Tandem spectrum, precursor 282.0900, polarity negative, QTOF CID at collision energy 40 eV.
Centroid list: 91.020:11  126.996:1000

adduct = [M-H]-
formula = C14H18ClNO3
name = 1-[2-(2-chlorophenoxy)ethyl]piperidine-3-carboxylic acid
smiles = c1cccc(Cl)c1OCCN1CCCC(C(=O)O)C1
